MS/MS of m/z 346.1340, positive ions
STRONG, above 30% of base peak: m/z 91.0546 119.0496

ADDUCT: [M+H]+
FORMULA: C16H19N5O2S
GROUPS: amide, tertiary amine, benzene ring, piperazine
SMILES: Cc1ccc(C(=O)N2CCN(CC(=O)Nc3nncs3)CC2)cc1
INSTRUMENT: Bruker timsTOF Pro 2
COLLISION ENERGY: 60 eV
CCS: 184.9
